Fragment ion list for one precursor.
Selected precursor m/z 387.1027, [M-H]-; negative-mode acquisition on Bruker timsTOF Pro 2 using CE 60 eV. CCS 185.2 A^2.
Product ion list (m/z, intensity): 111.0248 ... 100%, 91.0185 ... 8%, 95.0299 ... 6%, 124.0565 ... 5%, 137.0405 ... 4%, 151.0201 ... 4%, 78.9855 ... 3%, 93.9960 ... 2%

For [M-H]- the neutral molecule weighs 387.1027 + 1.0073 = 388.1100.
We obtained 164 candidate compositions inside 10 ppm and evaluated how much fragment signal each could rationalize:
C17H14F2N6O3 +1.1 ppm, 100%
C16H21FN2O6S -1.2 ppm, 100%
C19H20N2O5S +1.8 ppm, 100%
C14H15F3N6O4 -1.8 ppm, 100%
The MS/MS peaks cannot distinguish C16H21FN2O6S from C17H14F2N6O3. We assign C16H21FN2O6S (-1.2 ppm error, RDBE 7).
Main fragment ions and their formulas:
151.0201 C8H4FO2-, loss of C8H16N2O4S
137.0405 C8H6FO-, loss of C8H14N2O5S
124.0565 C7H7FN-, loss of C9H13NO6S
111.0248 C6H4FO-, loss of C10H16N2O5S
95.0299 C6H4F-, loss of C10H16N2O6S
91.0185 C6H3O-, loss of C10H17FN2O5S
Observed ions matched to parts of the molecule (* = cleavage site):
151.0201 *C(=O)COc1ccc(F)cc1
111.0248 *Oc1ccc(F)cc1
95.0299 *c1ccc(F)cc1
91.0185 *Oc1ccc(*)cc1
Our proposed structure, CS(=O)(=O)N1CCC(N(CC(=O)O)C(=O)COc2ccc(F)cc2)CC1, matches the formula C16H21FN2O6S.
